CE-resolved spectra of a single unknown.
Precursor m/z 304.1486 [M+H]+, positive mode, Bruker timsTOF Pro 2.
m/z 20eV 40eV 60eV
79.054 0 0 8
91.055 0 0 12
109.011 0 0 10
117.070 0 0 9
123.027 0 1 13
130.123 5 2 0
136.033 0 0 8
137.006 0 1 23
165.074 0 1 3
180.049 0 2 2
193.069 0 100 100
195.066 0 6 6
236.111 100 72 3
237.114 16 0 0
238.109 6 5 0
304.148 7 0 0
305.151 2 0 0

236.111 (C13H18NOS+) is most intense at low collision energy but is overtaken by 193.069 (C11H13OS+) at high collision energy.
Identify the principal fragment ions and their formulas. 236.111 C13H18NOS+, 193.069 C11H13OS+, 137.006 C7H5OS+, 123.027 C7H7S+, 109.011 C6H5S+
Which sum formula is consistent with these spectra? C16H21N3OS
Structure, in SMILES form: CCC1CCc2sc(C(=O)NCCn3ccnc3)cc2C1
